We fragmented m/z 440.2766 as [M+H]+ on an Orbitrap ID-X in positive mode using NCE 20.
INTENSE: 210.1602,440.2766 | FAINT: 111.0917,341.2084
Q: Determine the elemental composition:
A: C23H33N7O2
Q: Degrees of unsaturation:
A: 11
Q: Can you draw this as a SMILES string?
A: O=C(CN1CCN(Cc2nc(-c3ccc(N4CCCCC4)nc3)no2)CC1)N1CCCC1
